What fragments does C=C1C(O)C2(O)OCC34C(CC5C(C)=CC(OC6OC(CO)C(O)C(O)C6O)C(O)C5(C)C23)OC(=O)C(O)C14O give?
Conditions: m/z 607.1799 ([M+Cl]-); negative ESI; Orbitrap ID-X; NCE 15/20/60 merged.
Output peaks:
59.0132 <100>; 71.0132 <50>; 89.0237 <30>; 101.0238 <33>; 125.0242 <26>
283.1328 <59>; 553.1936 <33>; 571.2040 <45>
